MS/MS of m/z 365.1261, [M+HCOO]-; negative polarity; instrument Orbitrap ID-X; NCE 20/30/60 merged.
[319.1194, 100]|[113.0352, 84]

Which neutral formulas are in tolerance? C18H16N4O2 (+1.8 ppm), C15H17FN4O3 (-1.8 ppm), C10H17F5N4O2 (+2.3 ppm); 27 CHNOPSFCl formulas within 5 ppm. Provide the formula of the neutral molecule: C18H16N4O2. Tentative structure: CNC(=O)CNC(=O)c1cc(-c2ccccn2)nc2ccccc12.
